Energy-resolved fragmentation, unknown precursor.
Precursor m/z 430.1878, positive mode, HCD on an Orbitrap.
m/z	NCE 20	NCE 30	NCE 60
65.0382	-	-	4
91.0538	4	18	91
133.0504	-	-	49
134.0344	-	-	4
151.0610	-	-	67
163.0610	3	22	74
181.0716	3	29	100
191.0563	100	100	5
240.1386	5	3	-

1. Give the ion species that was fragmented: [M+H-H2O]+
2. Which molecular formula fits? C24H25N5O4
3. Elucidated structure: N(Cc1ccccc1)(CC(O)c1cccc(OC)c1)C(=O)Cn1cnc2c(cnn2C)c1=O
